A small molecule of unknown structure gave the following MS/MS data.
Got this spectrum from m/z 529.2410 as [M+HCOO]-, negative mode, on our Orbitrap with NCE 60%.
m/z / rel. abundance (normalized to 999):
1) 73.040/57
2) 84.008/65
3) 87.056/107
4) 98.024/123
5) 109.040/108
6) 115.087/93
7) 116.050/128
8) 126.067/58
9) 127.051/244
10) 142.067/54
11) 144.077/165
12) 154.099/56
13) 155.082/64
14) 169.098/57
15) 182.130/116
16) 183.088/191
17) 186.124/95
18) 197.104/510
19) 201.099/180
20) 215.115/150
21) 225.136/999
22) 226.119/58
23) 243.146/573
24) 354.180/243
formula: C24H32N6O5
smiles: CC1NC(=O)C(Cc2c[nH]c3ccccc23)NC(=O)C(C)NC(=O)C(C(C)C)NC(=O)CNC1=O
name: Segetalin b
